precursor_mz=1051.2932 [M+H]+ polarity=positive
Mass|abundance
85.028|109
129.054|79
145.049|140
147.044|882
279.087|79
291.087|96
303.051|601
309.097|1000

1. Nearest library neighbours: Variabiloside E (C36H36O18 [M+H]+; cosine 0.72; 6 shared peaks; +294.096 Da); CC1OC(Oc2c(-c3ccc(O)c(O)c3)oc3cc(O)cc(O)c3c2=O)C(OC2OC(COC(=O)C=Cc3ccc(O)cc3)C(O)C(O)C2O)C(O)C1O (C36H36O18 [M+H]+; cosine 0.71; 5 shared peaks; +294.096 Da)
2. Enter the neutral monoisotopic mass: 1050.2852
3. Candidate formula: C47H54O27
4. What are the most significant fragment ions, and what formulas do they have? 309.097 C15H17O7+; 303.051 C15H11O7+; 147.044 C9H7O2+
5. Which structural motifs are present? ester, phenol, alcohol, glycoside, benzene ring
6. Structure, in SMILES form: CC1OC(OCC2OC(Oc3c(-c4ccc(O)c(O)c4)oc4cc(O)cc(O)c4c3=O)C(OC(=O)C=Cc3ccc(O)cc3)C(OC3OCC(O)C(O)C3O)C2O)C(O)C(OC2OC(CO)C(O)C(O)C2O)C1O
7. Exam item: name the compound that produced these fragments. Camelliquercetiside A
8. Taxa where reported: Camellia sinensis
9. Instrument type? Orbitrap ID-X
10. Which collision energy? NCE 20%
